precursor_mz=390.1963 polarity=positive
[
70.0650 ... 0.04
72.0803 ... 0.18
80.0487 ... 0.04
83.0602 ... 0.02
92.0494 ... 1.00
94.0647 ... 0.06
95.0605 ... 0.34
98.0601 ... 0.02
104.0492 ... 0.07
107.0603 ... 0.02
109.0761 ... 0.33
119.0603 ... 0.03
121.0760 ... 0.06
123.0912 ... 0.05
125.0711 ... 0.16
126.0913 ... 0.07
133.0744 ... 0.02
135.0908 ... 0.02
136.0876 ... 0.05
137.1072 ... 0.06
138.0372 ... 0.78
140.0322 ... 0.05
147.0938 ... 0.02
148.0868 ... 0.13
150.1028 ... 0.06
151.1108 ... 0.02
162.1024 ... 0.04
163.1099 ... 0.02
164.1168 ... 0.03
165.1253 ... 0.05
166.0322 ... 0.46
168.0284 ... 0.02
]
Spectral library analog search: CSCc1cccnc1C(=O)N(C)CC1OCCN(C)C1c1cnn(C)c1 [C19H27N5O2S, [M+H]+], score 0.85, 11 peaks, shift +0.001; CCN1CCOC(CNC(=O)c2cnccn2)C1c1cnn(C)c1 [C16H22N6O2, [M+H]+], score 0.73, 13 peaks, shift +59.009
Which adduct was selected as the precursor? [M+H]+
Which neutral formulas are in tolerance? C14H30F2N3O5P (-0.2 ppm), C19H27N5O2S (+1.2 ppm), C17H32N3O3PS (-3.0 ppm), C26H28ClN (-5.1 ppm); 77 CHNOPSFCl formulas within 10 ppm
Which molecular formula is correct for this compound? C19H27N5O2S
Determine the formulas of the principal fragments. 166.0322 C8H8NOS+, 148.0868 C8H10N3+, 138.0372 C7H8NS+, 125.0711 C6H9N2O+, 109.0761 C6H9N2+, 95.0605 C5H7N2+, 92.0494 C6H6N+, 72.0803 C4H10N+
Proposed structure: CCN1CCOC(CNC(=O)c2ncccc2CSC)C1c1cnn(C)c1
MS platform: Bruker timsTOF Pro 2
Energy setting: 60 eV
CCS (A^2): 190.8
